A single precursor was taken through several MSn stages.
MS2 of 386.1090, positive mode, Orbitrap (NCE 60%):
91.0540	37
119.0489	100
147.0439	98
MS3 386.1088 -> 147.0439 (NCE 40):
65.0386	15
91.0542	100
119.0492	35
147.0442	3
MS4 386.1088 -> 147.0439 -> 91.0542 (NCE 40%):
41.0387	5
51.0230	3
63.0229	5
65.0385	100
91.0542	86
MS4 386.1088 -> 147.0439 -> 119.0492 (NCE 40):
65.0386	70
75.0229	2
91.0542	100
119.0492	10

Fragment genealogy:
C16H20NO10+ -(C7H13NO8)-> C9H7O2+ -(C2O2)-> C7H7+
C16H20NO10+ -(C7H13NO8)-> C9H7O2+ -(CO)-> C8H7O+
Identify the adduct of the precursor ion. [M+NH4]+
What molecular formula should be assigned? C16H16O10
What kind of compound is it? Phenylpropanoids and polyketides > Cinnamic acids and derivatives > Hydroxycinnamic acids and derivatives
Structure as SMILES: C(=O)(O)C(OC(=O)C=Cc1ccc(O)cc1)C(O)(CC(=O)O)C(=O)OC
